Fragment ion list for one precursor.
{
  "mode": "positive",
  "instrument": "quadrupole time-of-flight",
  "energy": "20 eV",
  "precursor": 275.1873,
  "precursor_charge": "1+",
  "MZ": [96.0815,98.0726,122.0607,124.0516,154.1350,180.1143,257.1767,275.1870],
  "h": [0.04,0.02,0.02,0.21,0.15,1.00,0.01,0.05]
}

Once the [M+H]+ adduct is accounted for, M = 275.1873 - 1.0073 = 274.1800 Da.
Mass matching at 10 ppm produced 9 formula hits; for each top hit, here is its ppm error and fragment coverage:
C15H22N4O +2.4 ppm, 100%
C13H27N2O2P -3.6 ppm, 99%
C14H27ClN2O -4.3 ppm, 99%
C10H22F4N4 +7.2 ppm, 84%
C8H19FN10 +8.0 ppm, 99%
C8H19FN10 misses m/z 257.1767; C15H22N4O gets it as C15H21N4+.
C15H22N4O explains the most fragment signal, so it is taken as the formula (+2.4 ppm, 7 rings plus double bonds).
Main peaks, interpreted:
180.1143 C9H14N3O+, loss of C6H9N
154.1350 C8H16N3+, loss of C7H7NO
124.0516 C5H6N3O+, loss of C10H17N
96.0815 C6H10N+, loss of C9H13N3O
Putative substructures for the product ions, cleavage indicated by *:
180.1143 *C(=O)Nc1cc(C)n(C(C)CC)n1
154.1350 *Nc1cc(C)n(C(C)CC)n1
124.0516 *C(=O)Nc1cc(C)n(*)n1
96.0815 *c1[nH]c(C)cc1C
Record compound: N-[1-(butan-2-yl)-5-methyl-1H-pyrazol-3-yl]-3,5-dimethyl-1H-pyrrole-2-carboxamide [C15H22N4O] CCC(C)n1nc(NC(=O)c2[nH]c(C)cc2C)cc1C
